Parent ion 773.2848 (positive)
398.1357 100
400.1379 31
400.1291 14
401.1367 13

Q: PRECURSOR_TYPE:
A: [2M+Na]+
Q: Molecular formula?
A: C18H22ClN5O2
Q: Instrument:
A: Bruker timsTOF Pro 2
Q: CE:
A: 20 eV
Q: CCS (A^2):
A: 261.8
